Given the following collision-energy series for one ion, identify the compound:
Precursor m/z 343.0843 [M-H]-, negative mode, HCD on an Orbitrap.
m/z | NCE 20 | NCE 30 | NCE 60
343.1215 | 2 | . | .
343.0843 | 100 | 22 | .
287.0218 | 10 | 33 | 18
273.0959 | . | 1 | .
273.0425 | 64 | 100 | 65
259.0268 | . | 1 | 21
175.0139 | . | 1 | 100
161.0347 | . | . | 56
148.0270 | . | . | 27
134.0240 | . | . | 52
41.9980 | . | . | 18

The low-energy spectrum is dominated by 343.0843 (C18H16ClN2O3-), the high-energy spectrum by 175.0139 (C8H3N2O3-).
Formula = C18H17ClN2O3
Smiles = c12cc(NC(=O)c3cccc(Cl)c3)ccc1NC(=O)C(C)(C)CO2
